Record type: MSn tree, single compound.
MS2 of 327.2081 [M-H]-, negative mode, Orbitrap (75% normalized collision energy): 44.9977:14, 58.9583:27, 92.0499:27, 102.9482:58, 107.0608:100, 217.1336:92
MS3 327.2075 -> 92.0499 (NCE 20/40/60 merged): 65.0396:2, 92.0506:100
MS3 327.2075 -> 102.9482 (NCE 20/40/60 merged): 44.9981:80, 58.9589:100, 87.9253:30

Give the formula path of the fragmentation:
C20H27N2O2- -(C14H21NO2)-> C6H6N-
- Best-fit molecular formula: C20H28N2O2
- Structure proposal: C1CCCCCN1C(=O)c1ccc(NC(=O)C2CCCCC2)cc1
